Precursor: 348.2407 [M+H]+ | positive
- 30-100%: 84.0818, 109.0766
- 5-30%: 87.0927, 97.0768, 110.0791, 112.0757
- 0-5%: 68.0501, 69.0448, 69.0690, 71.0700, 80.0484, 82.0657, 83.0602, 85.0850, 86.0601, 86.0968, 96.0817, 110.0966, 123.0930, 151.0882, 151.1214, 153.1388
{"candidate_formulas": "C18H29N5O2 (+3.7 ppm), C18H37NOS2 (+5.1 ppm), C15H33N5O2S (-6.0 ppm), C13H30ClN9 (+6.2 ppm); 13 CHNOPSFCl formulas within 10 ppm", "formula": "C18H29N5O2", "fragments": "109.0766 C6H9N2+, 87.0927 C4H11N2+, 84.0818 C5H10N+", "smiles": "Cc1n[nH]c(C)c1CCC(=O)N1CCN(C2CCCCNC2=O)CC1", "instrument": "Bruker timsTOF Pro 2", "collision_energy": "60 eV", "ccs": "179.8"}
